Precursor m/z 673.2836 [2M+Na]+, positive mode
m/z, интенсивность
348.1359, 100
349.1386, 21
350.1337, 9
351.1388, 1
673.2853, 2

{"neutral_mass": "325.1460", "formula": "C15H23N3O3S", "precursor_ion": "C30H46N6NaO6S2+", "instrument": "Bruker timsTOF Pro 2", "collision_energy": "20/40/60 eV combined", "ccs": "267.7"}
